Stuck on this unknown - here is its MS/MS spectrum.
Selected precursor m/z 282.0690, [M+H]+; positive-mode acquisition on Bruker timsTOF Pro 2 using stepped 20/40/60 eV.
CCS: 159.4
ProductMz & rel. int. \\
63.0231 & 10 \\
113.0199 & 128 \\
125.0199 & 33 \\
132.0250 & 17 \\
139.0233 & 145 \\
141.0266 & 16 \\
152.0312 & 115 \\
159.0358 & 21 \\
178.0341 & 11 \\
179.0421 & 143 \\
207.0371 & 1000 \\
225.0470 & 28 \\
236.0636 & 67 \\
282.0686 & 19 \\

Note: [M+H]+ assumed; M = 282.0690 - 1.0073 = 281.0617 Da.
Mass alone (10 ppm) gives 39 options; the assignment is C12H9F2N3O3, error +1.9 ppm, RDBE 9.
Breaking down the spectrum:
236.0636 C11H8F2N3O+, loss of formic acid (or H2O + CO) (CH2O2)
207.0371 C10H5F2N2O+, loss of glycine (C2H5NO2)
179.0421 C9H5F2N2+, loss of C3H5NO3
113.0199 C6H3F2+, loss of C6H7N3O3
Best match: 2-{[1-(2,6-difluorophenyl)-1H-pyrazol-3-yl]formamido}acetic acid (C12H9F2N3O3), SMILES n1c(C(=O)NCC(=O)O)ccn1-c1c(F)cccc1F
